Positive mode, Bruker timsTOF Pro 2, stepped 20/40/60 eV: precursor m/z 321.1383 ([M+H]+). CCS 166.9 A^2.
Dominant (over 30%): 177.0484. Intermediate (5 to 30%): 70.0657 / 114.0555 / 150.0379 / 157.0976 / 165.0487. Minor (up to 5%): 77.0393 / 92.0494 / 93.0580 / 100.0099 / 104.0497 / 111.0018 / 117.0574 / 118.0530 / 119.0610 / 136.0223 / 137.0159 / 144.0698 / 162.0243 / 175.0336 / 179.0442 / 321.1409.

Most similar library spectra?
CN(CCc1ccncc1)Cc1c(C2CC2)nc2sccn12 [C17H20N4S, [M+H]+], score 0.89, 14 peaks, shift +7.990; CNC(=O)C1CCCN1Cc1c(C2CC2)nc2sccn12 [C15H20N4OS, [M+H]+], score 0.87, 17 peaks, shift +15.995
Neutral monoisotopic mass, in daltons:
320.1307
What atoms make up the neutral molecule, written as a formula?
C15H20N4O2S
Fragment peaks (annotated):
177.0484 C9H9N2S+, 165.0487 C8H9N2S+, 157.0976 C7H13N2O2+, 114.0555 C5H8NO2+, 70.0657 C4H8N+
What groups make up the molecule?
tertiary amine; carbamate; imidazole; thiazole
Propose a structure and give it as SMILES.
CN(CCN1CCOC1=O)Cc1c(C2CC2)nc2sccn12
Compound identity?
3-{2-[({6-cyclopropylimidazo[2,1-b][1,3]thiazol-5-yl}methyl)(methyl)amino]ethyl}-1,3-oxazolidin-2-one
